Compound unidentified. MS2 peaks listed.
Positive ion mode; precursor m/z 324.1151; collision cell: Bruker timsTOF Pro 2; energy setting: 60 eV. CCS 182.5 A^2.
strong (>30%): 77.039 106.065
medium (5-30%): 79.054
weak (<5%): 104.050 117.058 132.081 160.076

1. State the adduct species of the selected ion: [M+H]+
2. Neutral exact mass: 323.1070
3. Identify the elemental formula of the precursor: C18H15FN3O2+
4. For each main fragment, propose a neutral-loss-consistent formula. 106.065 C7H8N+, 79.054 C6H7+, 77.039 C6H5+
5. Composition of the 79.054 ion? C6H7+
6. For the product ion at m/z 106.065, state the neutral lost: C11H7FN2O2
7. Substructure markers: 77.039 = phenyl
8. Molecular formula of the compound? C18H14FN3O2
9. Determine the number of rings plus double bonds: 13
10. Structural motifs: amide, lactam, nitrile, benzene ring, aryl fluoride
11. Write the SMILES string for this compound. N#Cc1ccc(F)c(NC(=O)C2CC(=O)N(c3ccccc3)C2)c1
